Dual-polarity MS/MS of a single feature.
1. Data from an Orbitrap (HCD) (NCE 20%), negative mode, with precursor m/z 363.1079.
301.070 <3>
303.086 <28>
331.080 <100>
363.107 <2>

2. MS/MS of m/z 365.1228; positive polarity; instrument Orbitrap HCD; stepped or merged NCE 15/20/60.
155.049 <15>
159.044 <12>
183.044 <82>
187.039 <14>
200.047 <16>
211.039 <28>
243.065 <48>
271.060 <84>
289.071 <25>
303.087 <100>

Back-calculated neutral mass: 364.1152 from 363.1079 as [M-H]-; 364.1155 from 365.1228 as [M+H]+.
{"formula": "C18H20O8", "fragments": "from the [M+H]+ precursor, 303.087 C16H15O6+, 271.060 C15H11O5+, 243.065 C14H11O4+, 211.039 C13H7O3+, 183.044 C12H7O2+", "class": "Benzenoids > Indanes > Indanones", "smiles": "COC(=O)CC1CC2(C(=O)c3c(O)cccc3C2(O)C(=O)OC)C(C)O1"}
